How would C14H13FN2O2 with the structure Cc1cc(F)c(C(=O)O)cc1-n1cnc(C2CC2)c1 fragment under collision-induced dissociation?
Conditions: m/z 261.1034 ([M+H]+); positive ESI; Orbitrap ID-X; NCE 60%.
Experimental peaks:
[55.054,83] [67.041,100] [80.049,49] [82.065,92] [136.056,27] [162.071,54] [233.073,27][C12H10FN2O2+] [261.104,33][C14H14FN2O2+]
